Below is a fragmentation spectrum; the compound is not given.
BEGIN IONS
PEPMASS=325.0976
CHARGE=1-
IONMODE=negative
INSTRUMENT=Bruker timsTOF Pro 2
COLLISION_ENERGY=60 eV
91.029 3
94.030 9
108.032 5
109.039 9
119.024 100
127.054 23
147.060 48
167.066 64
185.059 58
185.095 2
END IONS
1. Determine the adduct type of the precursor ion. [M-H]-
2. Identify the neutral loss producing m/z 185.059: C6H5FN2O
3. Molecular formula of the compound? C16H14F4N2O
4. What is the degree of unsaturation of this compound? 9
5. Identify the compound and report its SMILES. CC(C)(C(=O)Nc1ccncc1F)c1cccc(C(F)(F)F)c1
6. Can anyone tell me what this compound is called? N-(3-fluoropyridin-4-yl)-2-methyl-2-[3-(trifluoromethyl)phenyl]propanamide
